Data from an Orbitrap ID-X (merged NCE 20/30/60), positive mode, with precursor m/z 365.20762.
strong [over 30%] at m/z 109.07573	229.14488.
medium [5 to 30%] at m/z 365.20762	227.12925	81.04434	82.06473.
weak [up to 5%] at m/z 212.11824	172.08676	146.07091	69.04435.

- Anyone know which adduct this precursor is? [M+H]+
- Possible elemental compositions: C25H26F2 (+0.2 ppm), C20H32N2S2 (-1.0 ppm), C16H29FN2O6 (-1.7 ppm), C20H24N6O (-2.2 ppm), C18H33ClO5 (-3.6 ppm); 20 CHNOPSFCl formulas within 5 ppm
- What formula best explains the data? C20H24N6O
- The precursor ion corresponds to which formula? C20H25N6O+
- Which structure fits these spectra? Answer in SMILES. c1nc[nH]c1C(C)(C)C(=O)N1CCC(c2nc(-c3ccccc3)n[nH]2)CC1
